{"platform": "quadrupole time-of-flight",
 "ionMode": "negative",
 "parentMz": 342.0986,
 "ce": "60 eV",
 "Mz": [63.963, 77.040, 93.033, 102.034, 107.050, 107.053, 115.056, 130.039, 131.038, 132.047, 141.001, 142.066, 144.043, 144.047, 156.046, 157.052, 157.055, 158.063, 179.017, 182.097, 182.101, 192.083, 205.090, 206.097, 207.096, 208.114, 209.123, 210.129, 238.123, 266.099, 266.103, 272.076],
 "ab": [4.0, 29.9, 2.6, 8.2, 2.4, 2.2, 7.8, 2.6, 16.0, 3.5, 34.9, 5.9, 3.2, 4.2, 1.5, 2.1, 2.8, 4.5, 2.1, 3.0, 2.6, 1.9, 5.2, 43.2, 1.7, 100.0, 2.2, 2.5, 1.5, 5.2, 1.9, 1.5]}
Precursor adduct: [M-H]-. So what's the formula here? C16H19F2NO3S. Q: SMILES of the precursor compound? O=C(NC1CCS(=O)(=O)c2ccccc21)C1(C(F)F)CCCC1.
